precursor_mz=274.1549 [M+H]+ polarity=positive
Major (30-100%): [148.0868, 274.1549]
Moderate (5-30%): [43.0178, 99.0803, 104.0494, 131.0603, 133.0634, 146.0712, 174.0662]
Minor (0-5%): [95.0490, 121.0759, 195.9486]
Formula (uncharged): C15H19N3O2
Looking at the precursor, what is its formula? C15H20N3O2+
Which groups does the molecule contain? amide; benzene ring; pyrazole
Which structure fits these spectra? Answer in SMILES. Cc1cc(NC(=O)C2OC(C)CC2C)cc2[nH]ncc12
Instrument: Orbitrap ID-X, MSn scans merged into one pseudo-MS2
Collision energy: NCE 20/40/45/60 merged
